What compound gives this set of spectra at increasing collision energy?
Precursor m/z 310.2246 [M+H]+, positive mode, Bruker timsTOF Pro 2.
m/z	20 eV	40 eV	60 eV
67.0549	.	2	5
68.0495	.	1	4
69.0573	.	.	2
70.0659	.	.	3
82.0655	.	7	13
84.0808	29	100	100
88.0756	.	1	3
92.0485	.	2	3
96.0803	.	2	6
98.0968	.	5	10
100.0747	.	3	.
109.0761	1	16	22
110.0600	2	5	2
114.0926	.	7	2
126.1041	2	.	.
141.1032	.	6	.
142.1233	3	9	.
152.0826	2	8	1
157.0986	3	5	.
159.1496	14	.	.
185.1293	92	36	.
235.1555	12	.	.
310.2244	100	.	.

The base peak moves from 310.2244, C15H28N5O2+, at the lowest energy to 84.0808, C5H10N+, at the highest.
Question: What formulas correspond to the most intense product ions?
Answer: 235.1555 C12H19N4O+, 185.1293 C9H17N2O2+, 159.1496 C8H19N2O+, 109.0761 C6H9N2+, 84.0808 C5H10N+, 82.0655 C5H8N+
Question: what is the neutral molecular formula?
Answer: C15H27N5O2
Question: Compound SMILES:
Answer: CC1C(N(C)CCO)CCN1C(=O)NCCc1cnn(C)c1
